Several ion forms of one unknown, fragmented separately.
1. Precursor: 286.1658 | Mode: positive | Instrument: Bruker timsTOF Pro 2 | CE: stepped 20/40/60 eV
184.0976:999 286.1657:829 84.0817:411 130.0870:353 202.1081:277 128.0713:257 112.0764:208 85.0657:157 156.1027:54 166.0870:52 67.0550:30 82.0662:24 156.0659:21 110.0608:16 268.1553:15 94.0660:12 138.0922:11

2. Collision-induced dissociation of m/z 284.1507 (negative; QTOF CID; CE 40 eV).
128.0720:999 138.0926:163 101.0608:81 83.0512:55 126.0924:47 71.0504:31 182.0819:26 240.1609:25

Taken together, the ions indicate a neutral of 285.1585 from 286.1658 as [M+H]+; 285.1580 from 284.1507 as [M-H]-.
Q: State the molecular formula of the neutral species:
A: C14H23NO5
Q: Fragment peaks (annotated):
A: from the [M-H]- precursor, 138.0926 C8H12NO-, 128.0720 C6H10NO2-, 126.0924 C7H12NO-, 101.0608 C5H9O2-, 83.0512 C5H7O-
Q: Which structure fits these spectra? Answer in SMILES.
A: O=C(O)C1CCCN(C(=O)CCOCC2CCCO2)C1
